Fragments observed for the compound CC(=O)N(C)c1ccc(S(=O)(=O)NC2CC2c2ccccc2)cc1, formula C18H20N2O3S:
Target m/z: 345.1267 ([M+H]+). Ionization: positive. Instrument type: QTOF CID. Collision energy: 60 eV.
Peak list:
m/z;intensité;attribution
77.039;17;C6H5+
78.035;3;
79.054;12;C6H7+
91.055;6;C7H7+
94.066;8;
103.055;2;C8H7+
105.070;5;C8H9+
106.066;100;C7H8N+
115.055;12;C9H7+
117.058;3;C8H7N+
117.071;2;C9H9+
122.060;25;
132.081;7;C9H10N+
134.060;5;C8H8NO+
148.076;13;C9H10NO+
149.084;32;C9H11NO+
154.033;5;C7H8NOS+
